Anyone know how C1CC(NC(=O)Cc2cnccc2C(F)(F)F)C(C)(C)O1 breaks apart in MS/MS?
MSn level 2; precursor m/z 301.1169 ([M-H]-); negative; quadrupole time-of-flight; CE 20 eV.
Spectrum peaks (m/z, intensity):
M/Z	rel. int.	ion
160.0384	136	C7H5F3N-
163.0317	160	C8H4FN2O-
241.0984	114	C14H13N2O2-
261.1047	999	C14H14FN2O2-
301.1167	99	C14H16F3N2O2-
CCS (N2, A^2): 168.7
